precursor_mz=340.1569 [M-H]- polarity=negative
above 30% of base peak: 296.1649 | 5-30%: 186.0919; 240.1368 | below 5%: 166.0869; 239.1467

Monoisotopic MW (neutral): 341.1627. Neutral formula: C20H23NO4. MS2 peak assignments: 296.1649 C19H22NO2-; 186.0919 C12H12NO-. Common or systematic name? 1-(5-ethyl-3-methylfuran-2-carbonyl)-4-phenylpiperidine-4-carboxylic acid. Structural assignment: CCc1cc(C)c(C(=O)N2CCC(C(=O)O)(c3ccccc3)CC2)o1. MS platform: Bruker timsTOF Pro 2. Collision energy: 20 eV. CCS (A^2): 203.6.
